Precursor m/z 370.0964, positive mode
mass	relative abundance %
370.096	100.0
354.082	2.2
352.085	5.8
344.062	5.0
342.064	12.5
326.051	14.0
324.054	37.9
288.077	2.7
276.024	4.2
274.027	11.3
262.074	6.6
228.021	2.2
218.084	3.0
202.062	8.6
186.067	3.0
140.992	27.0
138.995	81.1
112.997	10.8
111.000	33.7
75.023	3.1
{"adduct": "[M+H]+", "neutral_mass": "369.0880", "candidate_formulas": "C19H16ClN3O3 (+3.0 ppm), C11H19F4NO6S (+6.0 ppm), C8H22Cl2FN7O2S (-6.9 ppm); 128 CHNOPSFCl formulas within 10 ppm", "formula": "C19H16ClN3O3", "groups": "ester; amide; benzene ring; imidazole; aryl chloride", "smiles": "CCOC(=O)c1ccc(-n2ccnc2)c(NC(=O)c2ccc(Cl)cc2)c1", "instrument": "Bruker timsTOF Pro 2", "collision_energy": "stepped 20/40/60 eV", "ccs": "195.1"}
